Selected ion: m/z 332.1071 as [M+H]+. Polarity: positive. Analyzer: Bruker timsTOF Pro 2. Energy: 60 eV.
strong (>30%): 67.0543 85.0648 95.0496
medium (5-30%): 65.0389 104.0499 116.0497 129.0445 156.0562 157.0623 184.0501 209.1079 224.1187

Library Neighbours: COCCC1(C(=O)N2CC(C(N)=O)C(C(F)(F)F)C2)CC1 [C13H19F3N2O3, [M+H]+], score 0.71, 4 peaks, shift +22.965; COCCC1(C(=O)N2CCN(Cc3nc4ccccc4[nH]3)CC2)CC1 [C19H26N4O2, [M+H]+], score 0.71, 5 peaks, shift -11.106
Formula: C16H17N3O3S
Fragments: 224.1187 C14H14N3+, 184.0501 C10H6N3O+, 156.0562 C9H6N3+, 116.0497 C8H6N+, 67.0543 C5H7+, 65.0389 C5H5+
Groups: sulfone, benzene ring, indole
Name: 4-[5-(1-methanesulfonylcyclopentyl)-1,2,4-oxadiazol-3-yl]-1H-indole
Smiles: S(C)(=O)(=O)C1(c2nc(-c3cccc4[nH]ccc34)no2)CCCC1
